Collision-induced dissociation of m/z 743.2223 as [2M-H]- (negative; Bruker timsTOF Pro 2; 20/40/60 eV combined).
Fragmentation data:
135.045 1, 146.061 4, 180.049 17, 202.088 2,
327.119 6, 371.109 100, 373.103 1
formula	C19H20N2O4S
rdbe	11
smiles	CN1C(=O)CC(C(=O)NCCc2ccc(C(=O)O)cc2)C1c1cccs1
